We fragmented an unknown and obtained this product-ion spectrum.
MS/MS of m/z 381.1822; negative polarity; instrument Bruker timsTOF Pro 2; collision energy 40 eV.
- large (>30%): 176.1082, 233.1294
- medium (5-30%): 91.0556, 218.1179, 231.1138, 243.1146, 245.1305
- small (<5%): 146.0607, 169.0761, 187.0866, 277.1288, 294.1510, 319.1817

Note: [M-H]- assumed; M = 381.1822 + 1.0073 = 382.1895 Da.
Exam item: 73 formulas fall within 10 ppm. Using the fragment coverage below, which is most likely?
C22H26N2O4 +0.6 ppm, 100%
C15H26N8O2S -1.2 ppm, 100%
C17H27ClN6O2 +2.8 ppm, 100%
C16H27N6O3P +3.3 ppm, 100%
Coverage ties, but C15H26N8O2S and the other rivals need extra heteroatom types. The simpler C22H26N2O4 is right (+0.6 ppm; RDBE 11).
Proposed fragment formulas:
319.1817 C21H23N2O-, loss of CH2O3
294.1510 C19H20NO2-, loss of C3H5NO2
245.1305 C14H17N2O2-, loss of C8H8O2
243.1146 C14H15N2O2-, loss of C8H10O2
233.1294 C13H17N2O2-, loss of C9H8O2
231.1138 C13H15N2O2-, loss of C9H10O2
218.1179 C13H16NO2-, loss of C9H9NO2
176.1082 C11H14NO-, loss of C11H11NO3
91.0556 C7H7-, loss of C15H18N2O4
Rough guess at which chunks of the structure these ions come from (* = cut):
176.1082 *c1ccc(CN2CCOCC2)cc1
91.0556 *Cc1ccccc1
Solution: 2-(1-{4-[(morpholin-4-yl)methyl]phenyl}-N-(2-phenylethyl)formamido)acetic acid (C22H26N2O4), SMILES O=C(O)CN(CCc1ccccc1)C(=O)c1ccc(CN2CCOCC2)cc1.
